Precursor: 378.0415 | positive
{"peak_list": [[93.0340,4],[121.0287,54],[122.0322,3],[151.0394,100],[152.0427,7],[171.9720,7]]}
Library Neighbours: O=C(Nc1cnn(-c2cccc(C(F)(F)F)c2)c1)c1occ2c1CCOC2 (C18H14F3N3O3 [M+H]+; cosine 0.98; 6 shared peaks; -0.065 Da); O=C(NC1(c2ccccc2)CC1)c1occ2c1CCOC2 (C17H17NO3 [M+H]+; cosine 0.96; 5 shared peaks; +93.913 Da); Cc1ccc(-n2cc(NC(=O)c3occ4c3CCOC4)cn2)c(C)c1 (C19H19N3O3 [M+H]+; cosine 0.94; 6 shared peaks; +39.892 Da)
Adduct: [M+H]+
Formula: C17H13Cl2N3O3
Precursor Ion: C17H14Cl2N3O3+
Smiles: O=C(Nc1cnn(-c2ccc(Cl)cc2Cl)c1)c1occ2c1CCOC2
Instrument: Bruker timsTOF Pro 2
Collision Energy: 40 eV
Ccs: 193.0
